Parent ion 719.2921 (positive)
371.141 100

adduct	[2M+Na]+
formula	C18H24N2O3S
instrument	Bruker timsTOF Pro 2
collision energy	60 eV
ccs	263.4
